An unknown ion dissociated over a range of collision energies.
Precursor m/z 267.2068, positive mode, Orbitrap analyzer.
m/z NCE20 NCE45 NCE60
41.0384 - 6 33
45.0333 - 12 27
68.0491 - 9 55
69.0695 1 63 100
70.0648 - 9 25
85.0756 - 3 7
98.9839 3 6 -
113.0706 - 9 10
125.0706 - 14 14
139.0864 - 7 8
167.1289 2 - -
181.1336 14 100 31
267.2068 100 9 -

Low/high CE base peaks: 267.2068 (C15H27N2O2+) / 69.0695 (C5H9+).
Precursor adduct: [M+H]+. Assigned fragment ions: 181.1336 C10H17N2O+; 125.0706 C6H9N2O+; 113.0706 C5H9N2O+; 70.0648 C4H8N+; 69.0695 C5H9+; 68.0491 C4H6N+; 45.0333 C2H5O+; 41.0384 C3H5+. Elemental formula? C15H26N2O2. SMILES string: CC(C)C1COC(C(C)(C)C2=NC(C(C)C)CO2)=N1.
